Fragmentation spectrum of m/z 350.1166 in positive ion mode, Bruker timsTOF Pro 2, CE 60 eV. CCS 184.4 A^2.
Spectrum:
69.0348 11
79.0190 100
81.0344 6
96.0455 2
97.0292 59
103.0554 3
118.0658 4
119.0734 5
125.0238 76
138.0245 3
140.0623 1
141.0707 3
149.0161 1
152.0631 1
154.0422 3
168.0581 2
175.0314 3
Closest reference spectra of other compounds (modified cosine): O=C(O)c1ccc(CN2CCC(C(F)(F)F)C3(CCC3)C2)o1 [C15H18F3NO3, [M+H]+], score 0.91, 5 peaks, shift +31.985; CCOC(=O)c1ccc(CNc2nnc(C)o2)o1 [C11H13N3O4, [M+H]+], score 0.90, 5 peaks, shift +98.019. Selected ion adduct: [M+H]+. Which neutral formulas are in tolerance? C11H20ClN7O2S (+1.6 ppm), C8H21ClFN7O3S (-1.7 ppm), C18H20ClNO4 (+3.5 ppm), C14H24NO5PS (-5.6 ppm), C12H19N3O9 (-8.0 ppm); 87 CHNOPSFCl formulas within 10 ppm. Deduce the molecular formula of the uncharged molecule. C18H20ClNO4. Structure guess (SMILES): CC1(C)COC(c2cccc(Cl)c2)CN1Cc1ccc(C(=O)O)o1. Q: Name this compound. 5-{[2-(3-chlorophenyl)-5,5-dimethylmorpholin-4-yl]methyl}furan-2-carboxylic acid.
